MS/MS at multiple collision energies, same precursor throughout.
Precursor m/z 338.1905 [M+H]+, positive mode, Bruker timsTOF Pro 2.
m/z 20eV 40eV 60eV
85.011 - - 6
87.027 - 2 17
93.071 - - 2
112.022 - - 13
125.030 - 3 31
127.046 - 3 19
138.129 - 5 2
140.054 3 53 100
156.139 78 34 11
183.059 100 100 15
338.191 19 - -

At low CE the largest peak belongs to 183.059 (C8H11N2OS+); by high CE, 140.054 (C7H10NS+) is largest.
{"fragments": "183.059 C8H11N2OS+, 156.139 C9H18NO+, 140.054 C7H10NS+, 127.046 C6H9NS+, 125.030 C6H7NS+, 112.022 C5H6NS+", "formula": "C17H27N3O2S", "smiles": "CCc1cnc(CCNC(=O)N2CCC(C3CCCO3)CC2)s1"}
